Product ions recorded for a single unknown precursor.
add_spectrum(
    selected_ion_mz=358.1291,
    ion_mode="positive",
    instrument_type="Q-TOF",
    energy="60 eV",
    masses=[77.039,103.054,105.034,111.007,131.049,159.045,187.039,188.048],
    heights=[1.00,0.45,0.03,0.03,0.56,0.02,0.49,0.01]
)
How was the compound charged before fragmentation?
[M+H]+
What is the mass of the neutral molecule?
357.1212
Formula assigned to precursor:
C19H20NO6+
Can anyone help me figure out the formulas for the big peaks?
187.039 C11H7O3+, 131.049 C9H7O+, 105.034 C7H5O+, 103.054 C8H7+, 77.039 C6H5+
What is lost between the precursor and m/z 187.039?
C8H13NO3
What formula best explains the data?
C19H19NO6
Report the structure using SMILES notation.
O=C(c1ccc(Oc2ccccc2)o1)N1CC2COCCC2(C(=O)O)C1
